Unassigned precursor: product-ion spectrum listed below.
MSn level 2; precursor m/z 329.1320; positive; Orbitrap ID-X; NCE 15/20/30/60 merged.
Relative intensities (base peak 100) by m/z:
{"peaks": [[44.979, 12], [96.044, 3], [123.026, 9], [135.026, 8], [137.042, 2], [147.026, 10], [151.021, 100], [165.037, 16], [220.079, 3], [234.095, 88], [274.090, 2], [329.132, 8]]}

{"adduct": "[M+H]+", "formula": "C18H20N2O2S", "smiles": "CSc1ccccc1C(=O)N1CCCC(Oc2ccncc2)C1"}
